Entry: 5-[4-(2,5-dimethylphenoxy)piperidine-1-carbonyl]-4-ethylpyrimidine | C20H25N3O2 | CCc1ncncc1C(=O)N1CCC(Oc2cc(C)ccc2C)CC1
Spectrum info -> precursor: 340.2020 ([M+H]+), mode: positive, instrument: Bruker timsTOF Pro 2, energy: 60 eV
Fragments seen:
strong (>30%): 80.0496 [C5H6N+] 107.0606 [C6H7N2+] 135.0557 [C7H7N2O+] 108.0448 [C6H6NO+] 84.0810 [C5H10N+]
medium (5-30%): 82.0653 [C5H8N+] 110.0605 [C6H8NO+] 137.0714 [C7H9N2O+] 109.0760 [C6H9N2+] 148.0513 [C7H6N3O+] 121.0760 79.0290 [C4H3N2+]
